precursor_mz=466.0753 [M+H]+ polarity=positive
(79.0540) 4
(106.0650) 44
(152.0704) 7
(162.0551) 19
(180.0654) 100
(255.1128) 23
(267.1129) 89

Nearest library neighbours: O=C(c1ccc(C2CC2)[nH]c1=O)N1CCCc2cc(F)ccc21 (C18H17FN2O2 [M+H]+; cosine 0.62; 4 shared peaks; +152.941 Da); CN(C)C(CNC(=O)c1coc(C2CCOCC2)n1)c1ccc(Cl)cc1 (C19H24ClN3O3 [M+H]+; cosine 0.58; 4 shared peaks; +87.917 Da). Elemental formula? C23H20BrN3O3. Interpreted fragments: 267.1129 C16H15N2O2+, 255.1128 C15H15N2O2+, 106.0650 C7H8N+. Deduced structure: O=C(NCc1ccc(NC(=O)c2cc3c([nH]c2=O)CCC3)cc1)c1ccc(Br)cc1. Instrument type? Orbitrap ID-X. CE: stepped or merged NCE 15/20/60.
